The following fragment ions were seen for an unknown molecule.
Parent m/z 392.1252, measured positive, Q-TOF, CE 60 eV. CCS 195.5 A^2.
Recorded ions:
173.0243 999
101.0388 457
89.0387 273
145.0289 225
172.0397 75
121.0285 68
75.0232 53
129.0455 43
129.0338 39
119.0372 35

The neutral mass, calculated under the [M+H]+ assumption, is 392.1252 - 1.0073 = 391.1179 Da.
Accurate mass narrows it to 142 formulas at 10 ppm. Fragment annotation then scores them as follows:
C18H18FN3O6 -0.1 ppm, 100%
C14H17N9O3S +1.1 ppm, 100%
C21H17N3O5 +2.8 ppm, 100%
Equal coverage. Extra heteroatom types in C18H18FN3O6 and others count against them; C21H17N3O5 stands (+2.8 ppm, RDBE 15).
Fragment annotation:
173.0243 C10H5O3+, loss of C11H13N3O2
172.0397 C10H6NO2+, loss of C11H12N2O3
145.0289 C9H5O2+, loss of C12H13N3O3
129.0455 C8H5N2+, loss of C13H13NO5
129.0338 C9H5O+, loss of C12H13N3O4
101.0388 C8H5+, loss of C13H13N3O5
89.0387 C7H5+, loss of C14H13N3O5
75.0232 C6H3+, loss of C15H15N3O5
Observed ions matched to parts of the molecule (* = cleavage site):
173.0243 *C(=O)c1cc2ccccc2oc1=O
145.0289 *c1cc2ccccc2oc1=O
75.0232 *c1ccc(*)cc1
Identification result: 2-oxo-N-{4-[4-(propan-2-yloxy)phenyl]-1,2,5-oxadiazol-3-yl}-2H-chromene-3-carboxamide (C21H17N3O5) with SMILES CC(C)Oc1ccc(-c2nonc2NC(=O)c2cc3ccccc3oc2=O)cc1.
